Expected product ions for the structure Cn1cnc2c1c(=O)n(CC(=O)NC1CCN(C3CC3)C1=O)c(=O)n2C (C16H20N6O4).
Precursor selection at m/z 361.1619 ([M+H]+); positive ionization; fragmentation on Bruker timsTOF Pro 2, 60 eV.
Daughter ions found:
193.073 / 100 C8H9N4O2+, 165.078 / 58 C7H9N4O+, 136.051 / 31, 108.056 / 25, 138.067 / 24, 122.072 / 23, 121.064 / 20, 81.046 / 13 C4H5N2+, 149.083 / 10 C7H9N4+, 163.063 / 10 C7H7N4O+, 132.056 / 10, 124.051 / 7, 110.072 / 5, 137.083 / 5 C6H9N4+, 83.025 / 4, 95.062 / 4 C5H7N2+, 147.068 / 3 C7H7N4+, 96.056 / 2
Ion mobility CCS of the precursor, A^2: 181.4
